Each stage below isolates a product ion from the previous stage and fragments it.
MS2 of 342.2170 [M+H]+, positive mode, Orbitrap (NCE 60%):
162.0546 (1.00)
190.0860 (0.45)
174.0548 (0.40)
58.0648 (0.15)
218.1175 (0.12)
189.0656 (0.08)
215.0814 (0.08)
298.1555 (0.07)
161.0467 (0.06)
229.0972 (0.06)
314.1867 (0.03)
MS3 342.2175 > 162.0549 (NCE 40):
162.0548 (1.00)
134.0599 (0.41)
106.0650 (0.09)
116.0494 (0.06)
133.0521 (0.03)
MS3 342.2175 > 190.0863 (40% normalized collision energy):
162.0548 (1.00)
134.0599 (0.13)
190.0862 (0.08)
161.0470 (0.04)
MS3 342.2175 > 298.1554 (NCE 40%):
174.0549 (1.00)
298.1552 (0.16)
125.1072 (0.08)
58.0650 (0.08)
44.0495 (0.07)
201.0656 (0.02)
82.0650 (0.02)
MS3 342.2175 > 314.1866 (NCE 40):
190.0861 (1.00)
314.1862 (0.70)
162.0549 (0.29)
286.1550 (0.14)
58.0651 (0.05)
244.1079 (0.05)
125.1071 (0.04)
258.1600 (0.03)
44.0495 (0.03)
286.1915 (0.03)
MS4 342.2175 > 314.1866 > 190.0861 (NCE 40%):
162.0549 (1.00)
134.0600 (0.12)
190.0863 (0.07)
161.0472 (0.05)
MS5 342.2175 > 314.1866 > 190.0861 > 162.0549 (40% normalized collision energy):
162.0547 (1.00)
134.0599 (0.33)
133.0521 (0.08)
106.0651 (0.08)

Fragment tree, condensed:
C20H28N3O2+ -(C9H16N2)-> C11H12NO2+
C20H28N3O2+ -(C3H8)-> C17H20N3O2+
C20H28N3O2+ -(C2H4)-> C18H24N3O2+ -(C7H12N2)-> C11H12NO2+ -(C2H4)-> C9H8NO2+
formula: C20H27N3O2
smiles: CCOc1cc2nccc(N3CC4CN(C)CC4C3)c2cc1OCC
